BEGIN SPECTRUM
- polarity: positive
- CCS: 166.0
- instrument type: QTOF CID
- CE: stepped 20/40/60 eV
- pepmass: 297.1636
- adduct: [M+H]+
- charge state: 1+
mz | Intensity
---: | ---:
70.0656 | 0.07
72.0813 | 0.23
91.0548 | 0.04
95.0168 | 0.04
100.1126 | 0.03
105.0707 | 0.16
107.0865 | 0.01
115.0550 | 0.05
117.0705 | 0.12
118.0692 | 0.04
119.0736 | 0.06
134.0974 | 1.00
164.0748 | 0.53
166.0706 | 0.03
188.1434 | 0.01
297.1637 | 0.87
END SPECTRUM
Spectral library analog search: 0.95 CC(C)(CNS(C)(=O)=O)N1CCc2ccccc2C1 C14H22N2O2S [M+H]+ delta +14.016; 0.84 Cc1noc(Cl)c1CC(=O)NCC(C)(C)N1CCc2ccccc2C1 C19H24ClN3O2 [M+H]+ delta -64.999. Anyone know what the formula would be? C15H24N2O2S. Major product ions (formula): 164.0748 C6H14NO2S+; 134.0974 C9H12N+; 117.0705 C9H9+; 105.0707 C8H9+; 72.0813 C4H10N+. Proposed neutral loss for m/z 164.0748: C9H11N. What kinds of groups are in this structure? tertiary amine; sulfonamide; benzene ring. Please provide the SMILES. CCS(=O)(=O)NCC(C)(C)N1CCc2ccccc2C1. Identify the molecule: N-[2-methyl-2-(1,2,3,4-tetrahydroisoquinolin-2-yl)propyl]ethane-1-sulfonamide.
